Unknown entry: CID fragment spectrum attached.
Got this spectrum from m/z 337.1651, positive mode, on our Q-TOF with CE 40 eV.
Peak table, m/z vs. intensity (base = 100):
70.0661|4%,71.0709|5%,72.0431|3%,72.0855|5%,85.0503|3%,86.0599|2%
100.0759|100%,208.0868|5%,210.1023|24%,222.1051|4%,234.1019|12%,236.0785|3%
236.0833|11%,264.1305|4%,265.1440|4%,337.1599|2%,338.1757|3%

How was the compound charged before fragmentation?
[M+Na]+
So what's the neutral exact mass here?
314.1743
Which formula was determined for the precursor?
C17H22N4NaO2+
Which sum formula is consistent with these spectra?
C17H22N4O2
RDBE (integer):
9
Detected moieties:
lactam; tertiary amine; benzene ring; piperazine
In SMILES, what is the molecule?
CC(C)CN1CCN(Cc2nc(-c3ccccc3)no2)CC1=O
